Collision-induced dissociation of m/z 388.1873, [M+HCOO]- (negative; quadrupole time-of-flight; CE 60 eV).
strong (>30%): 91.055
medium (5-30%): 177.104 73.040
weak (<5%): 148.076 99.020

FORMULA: C19H25N3O3
SMILES: Cc1cc(C(C)NC(=O)NCC(=O)NCCc2ccccc2)c(C)o1
